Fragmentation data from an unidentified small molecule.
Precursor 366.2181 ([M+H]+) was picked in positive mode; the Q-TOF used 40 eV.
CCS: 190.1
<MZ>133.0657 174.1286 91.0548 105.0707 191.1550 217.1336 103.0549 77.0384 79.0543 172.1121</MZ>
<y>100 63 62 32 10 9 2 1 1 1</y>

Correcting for [M+H]+, the parent compound comes out at 366.2181 - 1.0073 = 365.2108 Da.
Candidates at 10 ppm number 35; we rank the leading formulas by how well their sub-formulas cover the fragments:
C15H27N9S -0.5 ppm, 100%
C22H27N3O2 +1.4 ppm, 100%
C17H28ClN7 +3.7 ppm, 100%
C18H23N9 +8.7 ppm, 100%
No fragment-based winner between C22H27N3O2 and C18H23N9; C22H27N3O2 is assigned (+1.4 ppm, RDBE 11).
Proposed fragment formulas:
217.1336 C13H17N2O+, loss of C9H11NO
191.1550 C12H19N2+, loss of C10H9NO2
174.1286 C12H16N+, loss of C10H12N2O2
133.0657 C9H9O+, loss of C13H19N3O
105.0707 C8H9+, loss of C14H19N3O2
91.0548 C7H7+, loss of C15H21N3O2; benzyl/tropylium
Conclusion: 3-(1-benzylpiperidin-4-yl)-1-(3,4-dihydro-2H-1-benzopyran-4-yl)urea, C22H27N3O2, O=C(NC1CCN(Cc2ccccc2)CC1)NC1CCOc2ccccc21.
